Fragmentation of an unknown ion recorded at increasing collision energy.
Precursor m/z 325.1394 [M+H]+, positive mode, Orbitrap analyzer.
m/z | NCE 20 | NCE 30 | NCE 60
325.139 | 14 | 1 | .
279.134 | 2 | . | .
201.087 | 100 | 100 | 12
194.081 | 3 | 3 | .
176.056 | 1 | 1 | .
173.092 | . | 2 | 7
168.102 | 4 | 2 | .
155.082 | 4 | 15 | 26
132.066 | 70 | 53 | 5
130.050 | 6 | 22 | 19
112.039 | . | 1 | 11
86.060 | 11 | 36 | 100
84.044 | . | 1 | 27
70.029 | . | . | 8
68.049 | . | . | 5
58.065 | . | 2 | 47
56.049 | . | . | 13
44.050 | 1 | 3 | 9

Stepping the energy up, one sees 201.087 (C8H13N2O4+) lose its lead to 86.060 (C4H8NO+).
fragments	201.087 C8H13N2O4+, 155.082 C7H11N2O2+, 132.066 C5H10NO3+, 130.050 C5H8NO3+, 112.039 C5H6NO2+, 86.060 C4H8NO+, 84.044 C4H6NO+, 58.065 C3H8N+
formula	C15H20N2O6
smiles	COc1ccc(OCCNC(=O)N2CCOC(C(=O)O)C2)cc1
